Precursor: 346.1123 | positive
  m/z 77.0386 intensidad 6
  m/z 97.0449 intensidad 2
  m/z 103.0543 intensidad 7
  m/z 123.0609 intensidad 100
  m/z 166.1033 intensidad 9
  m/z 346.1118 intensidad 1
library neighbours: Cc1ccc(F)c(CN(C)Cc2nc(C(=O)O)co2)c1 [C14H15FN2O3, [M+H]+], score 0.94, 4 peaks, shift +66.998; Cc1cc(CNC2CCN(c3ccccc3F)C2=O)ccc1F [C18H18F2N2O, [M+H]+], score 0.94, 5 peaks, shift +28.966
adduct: [M+H]+
candidate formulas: C18H17ClFN3O (+1.8 ppm), C15H23NO4S2 (-5.3 ppm), C11H20FNO10 (-6.1 ppm), C15H17F2NO6 (+7.6 ppm), C12H24FNO5S2 (-8.6 ppm); 71 CHNOPSFCl formulas within 10 ppm
formula: C18H17ClFN3O
smiles: Cc1cc(CNC(C)c2noc(-c3ccc(Cl)cc3)n2)ccc1F
name: {1-[5-(4-chlorophenyl)-1,2,4-oxadiazol-3-yl]ethyl}[(4-fluoro-3-methylphenyl)methyl]amine
instrument: Bruker timsTOF Pro 2
collision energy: stepped 20/40/60 eV
ccs: 188.2
